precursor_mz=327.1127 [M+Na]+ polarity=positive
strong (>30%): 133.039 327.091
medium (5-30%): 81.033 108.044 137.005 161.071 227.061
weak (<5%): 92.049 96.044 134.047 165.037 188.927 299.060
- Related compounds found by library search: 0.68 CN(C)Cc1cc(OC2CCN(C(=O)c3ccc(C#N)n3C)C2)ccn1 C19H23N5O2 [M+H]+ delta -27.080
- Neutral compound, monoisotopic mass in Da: 304.1245
- Give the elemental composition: C16H20N2O2S
- Neutral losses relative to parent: C5H8O2 (a Boc group, as isobutene + CO2) to 227.061
- Resolved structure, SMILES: CC(C)(C)OC(=O)NC(Cc1ccccc1)c1nccs1
- MS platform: Orbitrap ID-X
- Collision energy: merged NCE 20/45/60
